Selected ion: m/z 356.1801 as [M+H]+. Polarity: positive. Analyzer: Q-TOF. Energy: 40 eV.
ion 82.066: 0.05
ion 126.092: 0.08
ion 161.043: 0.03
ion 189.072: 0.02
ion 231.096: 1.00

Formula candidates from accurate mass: C12H27ClFN7S (+2.0 ppm), C20H25N3OS (+2.8 ppm), C17H29N3OS2 (-6.7 ppm), C20H22FN3O2 (+9.1 ppm); 47 CHNOPSFCl formulas within 10 ppm
What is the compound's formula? C20H25N3OS
Best-matching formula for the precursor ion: C20H26N3OS+
Annotated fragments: 231.096 C13H15N2S+; 126.092 C7H12NO+; 82.066 C5H8N+
Predicted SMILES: Cc1sc(NC(=O)CCC2CCNC2)nc1-c1ccc2c(c1)CCC2
